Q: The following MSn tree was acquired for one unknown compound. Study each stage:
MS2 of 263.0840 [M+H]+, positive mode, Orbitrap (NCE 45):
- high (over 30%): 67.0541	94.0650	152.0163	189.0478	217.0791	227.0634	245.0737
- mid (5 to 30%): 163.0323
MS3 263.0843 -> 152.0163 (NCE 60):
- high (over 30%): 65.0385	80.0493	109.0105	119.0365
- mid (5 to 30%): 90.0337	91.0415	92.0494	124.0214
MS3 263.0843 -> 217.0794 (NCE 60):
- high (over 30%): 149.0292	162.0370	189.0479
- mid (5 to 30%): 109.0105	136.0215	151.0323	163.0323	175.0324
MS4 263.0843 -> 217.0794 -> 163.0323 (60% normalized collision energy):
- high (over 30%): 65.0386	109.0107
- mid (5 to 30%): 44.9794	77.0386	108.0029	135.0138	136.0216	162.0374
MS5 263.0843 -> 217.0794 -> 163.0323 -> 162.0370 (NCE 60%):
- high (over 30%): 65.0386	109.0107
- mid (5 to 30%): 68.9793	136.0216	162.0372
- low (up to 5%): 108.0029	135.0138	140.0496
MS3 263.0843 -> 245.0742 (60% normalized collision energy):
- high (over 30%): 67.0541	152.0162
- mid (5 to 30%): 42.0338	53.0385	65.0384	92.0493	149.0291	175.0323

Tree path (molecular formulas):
C13H15N2O2S+ -(CH2O2)-> C12H13N2S+ -(C4H6)-> C8H7N2S+
C13H15N2O2S+ -(H2O)-> C13H13N2OS+
Question: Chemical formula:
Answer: C13H14N2O2S
Question: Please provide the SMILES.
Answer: c12ccccc1sc(N1CCCC(C(=O)O)C1)n2
